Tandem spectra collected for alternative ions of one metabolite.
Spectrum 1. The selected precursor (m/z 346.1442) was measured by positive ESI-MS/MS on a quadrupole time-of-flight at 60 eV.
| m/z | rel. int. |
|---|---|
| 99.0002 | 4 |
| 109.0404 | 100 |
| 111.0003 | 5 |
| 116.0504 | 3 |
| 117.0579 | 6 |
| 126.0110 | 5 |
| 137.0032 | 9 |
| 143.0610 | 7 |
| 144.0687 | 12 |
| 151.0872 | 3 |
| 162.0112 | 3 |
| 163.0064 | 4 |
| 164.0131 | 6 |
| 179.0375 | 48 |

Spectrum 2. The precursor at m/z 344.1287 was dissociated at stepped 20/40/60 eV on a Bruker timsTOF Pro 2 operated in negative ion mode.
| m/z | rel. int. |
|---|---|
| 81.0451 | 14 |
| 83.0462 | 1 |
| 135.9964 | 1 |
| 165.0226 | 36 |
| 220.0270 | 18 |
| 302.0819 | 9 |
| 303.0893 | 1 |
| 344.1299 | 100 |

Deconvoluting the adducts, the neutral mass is 345.1369 from 346.1442 as [M+H]+; 345.1360 from 344.1287 as [M-H]-.
{"formula": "C17H20ClN5O", "fragments": "from the [M+H]+ precursor, 179.0375 C9H8ClN2+, 163.0064 C8H4ClN2+, 144.0687 C9H8N2+, 143.0610 C9H7N2+, 109.0404 C5H5N2O+", "smiles": "Cc1cc(C(=O)NCc2nc3cc(Cl)ccc3n2C)nn1C(C)C"}
